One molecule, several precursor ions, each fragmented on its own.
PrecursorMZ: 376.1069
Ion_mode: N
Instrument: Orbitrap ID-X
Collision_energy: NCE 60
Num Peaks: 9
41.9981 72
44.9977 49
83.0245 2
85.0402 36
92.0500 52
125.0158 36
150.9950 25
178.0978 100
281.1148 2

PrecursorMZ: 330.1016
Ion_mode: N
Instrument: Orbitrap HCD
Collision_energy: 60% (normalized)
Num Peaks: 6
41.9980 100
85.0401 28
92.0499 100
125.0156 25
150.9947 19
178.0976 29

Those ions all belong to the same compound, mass 331.1087 from 376.1069 as [M+HCOO]-, 331.1089 from 330.1016 as [M-H]-.
formula	C17H18ClN3O2
fragments	from the [M+HCOO]- precursor, 178.0978 C9H12N3O-, 125.0158 C7H6Cl-, 92.0500 C6H6N-, 85.0402 C3H5N2O-, 41.9981 CNO-
name	N-(2-{[(4-chlorophenyl)acetyl]amino}ethyl)-6-methylnicotinamide
smiles	Cc1ccc(C(=O)NCCNC(=O)Cc2ccc(Cl)cc2)cn1
